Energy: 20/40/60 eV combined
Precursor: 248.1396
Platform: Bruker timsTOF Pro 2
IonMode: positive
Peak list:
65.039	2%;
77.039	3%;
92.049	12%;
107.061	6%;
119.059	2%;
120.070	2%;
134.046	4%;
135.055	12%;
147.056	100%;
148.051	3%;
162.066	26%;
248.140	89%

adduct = [M+H]+
neutral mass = 247.1321
precursor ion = C13H18N3O2+
fragments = 162.066 C8H8N3O+; 147.056 C8H7N2O+; 135.055 C7H7N2O+
diagnostic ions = 77.039 = phenyl
formula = C13H17N3O2
rdbe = 7
groups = amide; benzene ring; imidazole
smiles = CC(C)(C)C(=O)NCc1ccc2[nH]c(=O)[nH]c2c1
